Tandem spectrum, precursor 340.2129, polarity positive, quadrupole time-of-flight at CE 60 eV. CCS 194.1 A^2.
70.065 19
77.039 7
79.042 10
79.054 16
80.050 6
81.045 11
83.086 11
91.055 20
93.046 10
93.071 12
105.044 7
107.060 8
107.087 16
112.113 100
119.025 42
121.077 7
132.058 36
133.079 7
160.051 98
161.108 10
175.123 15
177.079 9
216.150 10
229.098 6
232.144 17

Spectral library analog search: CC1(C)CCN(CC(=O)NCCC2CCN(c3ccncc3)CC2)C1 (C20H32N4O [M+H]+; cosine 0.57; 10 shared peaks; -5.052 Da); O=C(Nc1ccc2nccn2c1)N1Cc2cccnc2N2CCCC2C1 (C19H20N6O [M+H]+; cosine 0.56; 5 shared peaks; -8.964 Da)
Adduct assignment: [M+H]+
Monoisotopic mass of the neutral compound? 339.2059
Which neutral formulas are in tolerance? C19H25N5O (-0.8 ppm), C12H30N5O4P (+6.1 ppm), C15H31ClFN3O2 (-9.6 ppm); 20 CHNOPSFCl formulas within 10 ppm
So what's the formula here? C19H25N5O
What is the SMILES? Cc1nnc2ccc(C(=O)NC3C4CCCC3CN(C3CC3)C4)cn12
Known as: N-{3-cyclopropyl-3-azabicyclo[3.3.1]nonan-9-yl}-3-methyl-[1,2,4]triazolo[4,3-a]pyridine-6-carboxamide
